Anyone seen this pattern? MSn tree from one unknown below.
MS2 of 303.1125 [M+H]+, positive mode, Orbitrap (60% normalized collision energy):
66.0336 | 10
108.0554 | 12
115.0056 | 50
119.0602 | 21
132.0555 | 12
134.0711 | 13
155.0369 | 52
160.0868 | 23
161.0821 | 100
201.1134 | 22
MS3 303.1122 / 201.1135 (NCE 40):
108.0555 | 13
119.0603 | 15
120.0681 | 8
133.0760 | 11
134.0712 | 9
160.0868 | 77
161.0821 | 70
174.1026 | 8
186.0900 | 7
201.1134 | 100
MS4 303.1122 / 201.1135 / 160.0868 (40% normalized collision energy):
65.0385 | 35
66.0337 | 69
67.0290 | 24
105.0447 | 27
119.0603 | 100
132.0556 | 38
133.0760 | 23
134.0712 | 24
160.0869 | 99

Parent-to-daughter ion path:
C14H16ClN6+, minus C3H3ClN2 gives C11H13N4+, minus C2H3N gives C9H10N3+
Q: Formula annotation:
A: C14H15ClN6
Q: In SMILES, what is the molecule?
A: Cc1cc(N2CC(Cn3cc(Cl)cn3)C2)n2nccc2n1
